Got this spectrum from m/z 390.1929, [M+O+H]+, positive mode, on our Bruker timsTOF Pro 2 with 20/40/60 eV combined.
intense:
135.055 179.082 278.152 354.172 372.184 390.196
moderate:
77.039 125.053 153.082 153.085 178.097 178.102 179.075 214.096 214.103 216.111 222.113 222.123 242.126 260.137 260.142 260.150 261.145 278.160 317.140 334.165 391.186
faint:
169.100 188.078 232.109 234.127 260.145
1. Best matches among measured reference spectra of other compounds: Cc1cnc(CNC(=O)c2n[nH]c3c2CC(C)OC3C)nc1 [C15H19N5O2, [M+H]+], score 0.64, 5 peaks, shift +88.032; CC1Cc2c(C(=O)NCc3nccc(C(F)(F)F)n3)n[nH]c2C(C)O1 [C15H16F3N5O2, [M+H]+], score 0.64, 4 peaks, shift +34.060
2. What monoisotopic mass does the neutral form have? 373.1914
3. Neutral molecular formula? C19H24FN5O2
4. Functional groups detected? amide; pyridine; pyrazole; aryl fluoride
5. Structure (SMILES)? CC1Cc2c(C(=O)N3CCCN(c4cncc(F)c4)CC3)n[nH]c2C(C)O1
